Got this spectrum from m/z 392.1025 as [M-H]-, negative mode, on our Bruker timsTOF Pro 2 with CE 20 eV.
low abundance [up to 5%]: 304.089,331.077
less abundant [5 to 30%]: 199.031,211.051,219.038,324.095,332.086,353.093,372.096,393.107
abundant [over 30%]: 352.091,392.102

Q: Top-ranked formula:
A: C19H15F4N3O2
Q: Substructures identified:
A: amide, benzene ring, pyrazole, trifluoromethyl, aryl fluoride
Q: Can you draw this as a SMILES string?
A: Cc1ccc(-n2[nH]c(C(=O)NC(c3ccc(F)cc3)C(F)(F)F)cc2=O)cc1
Q: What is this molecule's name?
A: 1-(4-methylphenyl)-5-oxo-N-[2,2,2-trifluoro-1-(4-fluorophenyl)ethyl]-2,5-dihydro-1H-pyrazole-3-carboxamide
